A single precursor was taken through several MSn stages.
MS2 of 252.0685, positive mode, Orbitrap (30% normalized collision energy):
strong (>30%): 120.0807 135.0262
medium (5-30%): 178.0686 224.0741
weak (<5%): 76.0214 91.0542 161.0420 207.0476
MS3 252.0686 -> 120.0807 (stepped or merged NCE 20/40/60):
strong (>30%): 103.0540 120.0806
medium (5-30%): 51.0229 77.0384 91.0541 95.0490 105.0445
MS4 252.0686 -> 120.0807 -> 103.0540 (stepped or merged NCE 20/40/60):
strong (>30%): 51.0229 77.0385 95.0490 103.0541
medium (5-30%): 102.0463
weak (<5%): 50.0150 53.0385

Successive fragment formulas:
C12H14NO3S+ -(C4H4O3S)-> C8H10N+ -(H3N)-> C8H7+
ADDUCT: [M+H]+
FORMULA: C12H13NO3S
SMILES: O=C(O)C1CSC(Cc2ccccc2)C(=O)N1
